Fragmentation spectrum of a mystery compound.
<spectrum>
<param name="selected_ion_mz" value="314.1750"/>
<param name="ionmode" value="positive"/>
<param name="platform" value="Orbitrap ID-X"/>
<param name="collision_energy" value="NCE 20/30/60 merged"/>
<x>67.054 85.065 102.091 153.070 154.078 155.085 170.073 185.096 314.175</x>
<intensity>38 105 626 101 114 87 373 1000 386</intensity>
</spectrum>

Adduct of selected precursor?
[M+H]+
exact_mass_neutral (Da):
313.1678
Elemental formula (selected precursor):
C19H24NO3+
Molecular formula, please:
C19H23NO3
Structure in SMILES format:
c1cc(C(C)C(=O)NCC2CCCO2)cc2ccc(OC)cc12
